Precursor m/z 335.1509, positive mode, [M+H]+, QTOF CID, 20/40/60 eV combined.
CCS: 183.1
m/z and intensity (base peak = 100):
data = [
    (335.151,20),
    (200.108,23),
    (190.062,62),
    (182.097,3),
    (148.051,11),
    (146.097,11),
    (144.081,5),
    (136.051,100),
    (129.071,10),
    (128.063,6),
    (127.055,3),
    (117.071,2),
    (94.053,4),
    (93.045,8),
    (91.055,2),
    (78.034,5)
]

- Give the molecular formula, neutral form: C19H18N4O2
- Name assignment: 2-[3-oxo-3-(3-phenyl-2,5-dihydro-1H-pyrrol-1-yl)propyl]-2H,3H-[1,2,4]triazolo[4,3-a]pyridin-3-one
- Candidate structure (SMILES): O=C(CCn1nc2ccccn2c1=O)N1CC=C(c2ccccc2)C1
